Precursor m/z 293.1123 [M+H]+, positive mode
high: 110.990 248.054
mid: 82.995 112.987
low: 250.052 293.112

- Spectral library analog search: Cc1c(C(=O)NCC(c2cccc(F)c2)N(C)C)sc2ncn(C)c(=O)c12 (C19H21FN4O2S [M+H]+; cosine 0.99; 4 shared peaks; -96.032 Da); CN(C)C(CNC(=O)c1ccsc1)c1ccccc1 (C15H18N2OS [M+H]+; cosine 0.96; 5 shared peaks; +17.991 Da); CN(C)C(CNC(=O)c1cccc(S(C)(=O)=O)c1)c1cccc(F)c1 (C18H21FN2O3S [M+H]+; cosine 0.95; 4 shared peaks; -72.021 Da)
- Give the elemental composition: C15H17FN2OS
- Note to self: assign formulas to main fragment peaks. 248.054 C13H11FNOS+, 110.990 C5H3OS+, 82.995 C4H3S+
- Structure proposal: c1cc(F)cc(C(CNC(=O)c2ccsc2)N(C)C)c1
- Which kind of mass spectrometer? Bruker timsTOF Pro 2
- Collision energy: 20/40/60 eV combined
- CCS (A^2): 166.6
